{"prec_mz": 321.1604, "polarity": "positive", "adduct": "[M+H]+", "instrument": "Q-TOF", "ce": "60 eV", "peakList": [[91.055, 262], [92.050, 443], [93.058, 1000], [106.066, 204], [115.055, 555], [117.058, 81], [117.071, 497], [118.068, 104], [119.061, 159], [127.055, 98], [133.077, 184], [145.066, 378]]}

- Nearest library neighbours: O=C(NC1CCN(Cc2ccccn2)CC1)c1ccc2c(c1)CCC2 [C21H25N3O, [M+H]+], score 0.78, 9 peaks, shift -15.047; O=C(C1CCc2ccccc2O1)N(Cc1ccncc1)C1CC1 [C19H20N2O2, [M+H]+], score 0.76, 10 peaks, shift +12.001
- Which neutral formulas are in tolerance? C20H20N2O2 (+2.0 ppm), C17H24ClF3 (+3.9 ppm), C15H21ClN6 (+4.7 ppm); 34 CHNOPSFCl formulas within 10 ppm
- Composition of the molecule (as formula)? C20H20N2O2
- Major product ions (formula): 117.071 C9H9+, 115.055 C9H7+, 93.058 C6H7N+
- Give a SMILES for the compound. CC(C(=O)N(Cc1cccnc1)C1CC1)c1cc2ccccc2o1
